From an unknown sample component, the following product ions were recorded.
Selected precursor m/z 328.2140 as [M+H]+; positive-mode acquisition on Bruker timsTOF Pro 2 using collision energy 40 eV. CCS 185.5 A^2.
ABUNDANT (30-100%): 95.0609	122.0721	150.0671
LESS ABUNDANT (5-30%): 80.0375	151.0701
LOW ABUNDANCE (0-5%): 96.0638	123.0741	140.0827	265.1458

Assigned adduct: [M+H]+. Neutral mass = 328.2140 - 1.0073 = 327.2067 Da.
My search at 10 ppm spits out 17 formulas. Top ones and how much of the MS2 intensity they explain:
C15H26FN5O2 -1.0 ppm, 95%
C18H25N5O +2.5 ppm, 93%
C16H30N3O2P -2.6 ppm, 94%
C15H29N5OS -7.8 ppm, 94%
Tie-break: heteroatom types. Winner C18H25N5O (+2.5 ppm, RDBE 9); runner-up C15H26FN5O2 needs more element kinds.
Product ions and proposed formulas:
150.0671 C7H8N3O+, loss of C11H18N2
122.0721 C6H8N3+, loss of C12H18N2O
95.0609 C5H7N2+, loss of C13H19N3O
80.0375 C4H4N2+, loss of C14H22N3O
Bond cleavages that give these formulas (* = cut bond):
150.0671 *C(=O)c1cnc(N(C)C)cn1
122.0721 *c1cnc(N(C)C)cn1
80.0375 *c1cnc(*)cn1
Everything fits Cc1ccc(C(CNC(=O)c2cnc(N(C)C)cn2)N(C)C)cc1, a C18H25N5O molecule.
Be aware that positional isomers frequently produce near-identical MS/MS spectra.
